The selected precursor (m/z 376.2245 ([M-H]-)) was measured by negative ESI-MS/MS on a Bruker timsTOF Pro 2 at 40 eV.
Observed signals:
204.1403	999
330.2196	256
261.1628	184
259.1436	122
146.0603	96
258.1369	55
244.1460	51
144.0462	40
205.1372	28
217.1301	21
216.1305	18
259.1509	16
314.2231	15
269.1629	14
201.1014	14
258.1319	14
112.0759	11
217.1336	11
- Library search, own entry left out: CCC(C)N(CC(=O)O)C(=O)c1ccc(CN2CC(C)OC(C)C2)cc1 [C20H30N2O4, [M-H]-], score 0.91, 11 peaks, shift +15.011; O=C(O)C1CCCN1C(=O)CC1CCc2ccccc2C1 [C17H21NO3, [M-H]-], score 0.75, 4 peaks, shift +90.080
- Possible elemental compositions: C20H31N3O4 (+0.8 ppm), C17H32FN3O5 (-2.2 ppm), C21H27N7 (-2.7 ppm), C19H34F2NO2P (+6.0 ppm), C17H32F5NO2 (-9.4 ppm); 32 CHNOPSFCl formulas within 10 ppm
- Neutral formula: C20H31N3O4
- Identify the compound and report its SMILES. CC1CN(Cc2ccc(C(=O)N(CCN(C)C)CC(=O)O)cc2)CC(C)O1
